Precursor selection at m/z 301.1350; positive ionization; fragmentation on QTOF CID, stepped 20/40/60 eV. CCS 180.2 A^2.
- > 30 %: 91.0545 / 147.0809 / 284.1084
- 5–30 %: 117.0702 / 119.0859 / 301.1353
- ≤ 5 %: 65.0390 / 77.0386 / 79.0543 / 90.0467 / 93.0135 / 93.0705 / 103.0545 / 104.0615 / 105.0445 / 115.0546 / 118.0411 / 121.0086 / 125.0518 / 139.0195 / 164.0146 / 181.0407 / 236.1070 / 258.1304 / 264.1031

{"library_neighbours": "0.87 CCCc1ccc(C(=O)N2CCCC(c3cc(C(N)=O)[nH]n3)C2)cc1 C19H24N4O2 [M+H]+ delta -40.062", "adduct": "[M+H]+", "candidate_formulas": "C17H17FN2O2 (+1.1 ppm), C19H21ClO (-1.2 ppm), C9H22ClFN6S (-7.3 ppm); 36 CHNOPSFCl formulas within 10 ppm", "formula": "C17H17FN2O2", "diagnostic_ions": "91.0545 = benzyl/tropylium, 77.0386 = phenyl", "smiles": "c1(F)ccc(C(N)=O)cc1NC(=O)c1ccc(CCC)cc1"}
